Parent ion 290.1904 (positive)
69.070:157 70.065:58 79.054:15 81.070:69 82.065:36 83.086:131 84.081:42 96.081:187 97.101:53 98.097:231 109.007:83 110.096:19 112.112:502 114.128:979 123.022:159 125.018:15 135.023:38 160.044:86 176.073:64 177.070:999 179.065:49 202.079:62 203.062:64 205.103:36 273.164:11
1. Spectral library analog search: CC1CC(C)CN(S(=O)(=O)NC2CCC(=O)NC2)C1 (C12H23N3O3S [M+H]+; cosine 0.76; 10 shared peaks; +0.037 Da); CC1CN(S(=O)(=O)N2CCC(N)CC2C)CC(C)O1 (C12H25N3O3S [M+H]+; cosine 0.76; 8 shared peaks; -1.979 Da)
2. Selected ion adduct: [M+H]+
3. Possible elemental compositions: C21H23N (+0.3 ppm), C8H22F3N7O (-2.3 ppm), C13H27N3O2S (+2.5 ppm), C15H25F2NO2 (-7.6 ppm); 9 CHNOPSFCl formulas within 10 ppm
4. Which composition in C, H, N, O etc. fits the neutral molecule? C13H27N3O2S
5. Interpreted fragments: 177.070 C6H13N2O2S+; 114.128 C7H16N+; 112.112 C7H14N+
6. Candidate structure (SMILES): CC1CC(C)CN(S(=O)(=O)N2CCC(N)CC2C)C1
7. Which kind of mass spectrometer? Bruker timsTOF Pro 2
8. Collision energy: 40 eV
9. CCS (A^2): 169.3
